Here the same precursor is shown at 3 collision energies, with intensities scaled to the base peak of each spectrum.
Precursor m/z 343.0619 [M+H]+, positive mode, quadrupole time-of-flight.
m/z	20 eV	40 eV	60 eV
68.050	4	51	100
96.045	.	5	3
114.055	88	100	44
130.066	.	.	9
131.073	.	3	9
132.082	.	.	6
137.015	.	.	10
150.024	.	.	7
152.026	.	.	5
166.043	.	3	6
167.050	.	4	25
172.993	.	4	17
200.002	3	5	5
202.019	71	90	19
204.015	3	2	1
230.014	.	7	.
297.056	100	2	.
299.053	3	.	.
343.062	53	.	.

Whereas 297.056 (C14H15Cl2N2O+) is the most intense fragment under gentle conditions, 68.050 (C4H6N+) prevails under harsh ones.
fragments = 297.056 C14H15Cl2N2O+; 202.019 C9H10Cl2N+; 172.993 C8H7Cl2+; 137.015 C8H6Cl+; 114.055 C5H8NO2+; 68.050 C4H6N+
formula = C15H16Cl2N2O3
smiles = O=C(C1CCC(C(=O)O)N1)N1CCc2ccc(Cl)c(Cl)c2C1
name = (2S,5R)-5-(7,8-dichloro-1,2,3,4-tetrahydroisoquinoline-2-carbonyl)pyrrolidine-2-carboxylic acid
